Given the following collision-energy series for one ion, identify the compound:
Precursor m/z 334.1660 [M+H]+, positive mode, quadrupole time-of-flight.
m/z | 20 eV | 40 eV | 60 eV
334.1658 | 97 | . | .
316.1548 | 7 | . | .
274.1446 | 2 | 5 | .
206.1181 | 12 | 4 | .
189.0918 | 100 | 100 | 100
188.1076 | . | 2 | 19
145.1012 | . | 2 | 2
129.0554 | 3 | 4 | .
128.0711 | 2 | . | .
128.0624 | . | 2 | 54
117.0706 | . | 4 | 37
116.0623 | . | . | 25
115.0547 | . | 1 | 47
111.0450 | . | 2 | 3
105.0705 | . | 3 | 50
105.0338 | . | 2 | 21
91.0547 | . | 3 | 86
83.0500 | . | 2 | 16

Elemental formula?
C18H23NO5
SMILES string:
O=C(O)CC1(NC(=O)c2ccc(C3CCOCC3)cc2)CCOC1
What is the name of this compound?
2-{3-[4-(oxan-4-yl)benzamido]oxolan-3-yl}acetic acid
